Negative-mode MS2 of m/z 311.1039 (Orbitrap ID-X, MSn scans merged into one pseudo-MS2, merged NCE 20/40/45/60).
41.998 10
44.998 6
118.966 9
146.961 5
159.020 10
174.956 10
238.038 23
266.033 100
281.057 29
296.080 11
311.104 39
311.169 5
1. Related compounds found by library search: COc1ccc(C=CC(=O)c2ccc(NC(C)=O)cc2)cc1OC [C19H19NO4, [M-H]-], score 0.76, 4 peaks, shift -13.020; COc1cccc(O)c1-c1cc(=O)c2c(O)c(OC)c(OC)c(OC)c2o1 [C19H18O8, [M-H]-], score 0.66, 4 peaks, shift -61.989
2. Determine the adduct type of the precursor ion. [M-H]-
3. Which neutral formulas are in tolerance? C9H18ClFN6O3 (-0.4 ppm), C17H16N2O4 (+0.5 ppm), C11H22Cl2N4O2 (-2.6 ppm), C18H12N6 (-3.7 ppm), C20H15F3 (-4.5 ppm); 25 CHNOPSFCl formulas within 5 ppm
4. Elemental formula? C17H16N2O4
5. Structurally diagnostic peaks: 41.998 = cyanate
6. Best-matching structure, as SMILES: COc1ccc(-c2nc3ccc(NC(C)=O)cc3o2)cc1OC
